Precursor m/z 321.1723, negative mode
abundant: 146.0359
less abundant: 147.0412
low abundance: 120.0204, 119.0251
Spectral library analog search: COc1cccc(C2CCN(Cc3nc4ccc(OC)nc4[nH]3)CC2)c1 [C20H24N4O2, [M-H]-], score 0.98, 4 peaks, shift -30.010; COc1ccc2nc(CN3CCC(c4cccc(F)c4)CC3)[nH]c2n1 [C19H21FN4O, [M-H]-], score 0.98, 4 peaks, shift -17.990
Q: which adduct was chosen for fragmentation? [M-H]-
Candidate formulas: C19H22N4O (+0.7 ppm), C18H27ClN2O (-5.0 ppm), C15H30O5S (-5.6 ppm), C11H23FN6O4 (+9.6 ppm); 25 CHNOPSFCl formulas within 10 ppm
Give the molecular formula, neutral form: C19H22N4O
Annotate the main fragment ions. 146.0359 C7H4N3O-, 119.0251 C6H3N2O-
Write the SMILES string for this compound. COc1ccc2nc(CN3CCC(c4cccc(C)c4)C3)[nH]c2n1
Which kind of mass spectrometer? Bruker timsTOF Pro 2
CE: 60 eV
CCS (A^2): 182.4
